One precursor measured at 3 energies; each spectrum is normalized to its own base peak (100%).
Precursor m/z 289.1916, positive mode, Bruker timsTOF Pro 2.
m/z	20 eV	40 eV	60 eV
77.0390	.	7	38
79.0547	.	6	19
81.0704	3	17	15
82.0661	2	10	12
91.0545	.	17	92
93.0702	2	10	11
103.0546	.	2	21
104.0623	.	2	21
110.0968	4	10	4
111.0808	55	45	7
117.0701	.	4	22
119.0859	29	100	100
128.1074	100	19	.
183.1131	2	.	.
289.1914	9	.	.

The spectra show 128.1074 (C7H14NO+) as the strongest signal at low energy, with 119.0859 (C9H11+) taking its place at high energy.
adduct: [M+H]+
formula: C17H24N2O2
smiles: c1c(C)ccc(CNC(=O)NC2CC23CCOCC3)c1C
